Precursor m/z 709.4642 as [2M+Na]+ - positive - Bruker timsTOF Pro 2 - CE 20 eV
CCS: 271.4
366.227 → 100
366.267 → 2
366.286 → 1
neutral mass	343.2372
formula	C19H29N5O
fragments	366.227 C19H29N5NaO+
rdbe	8
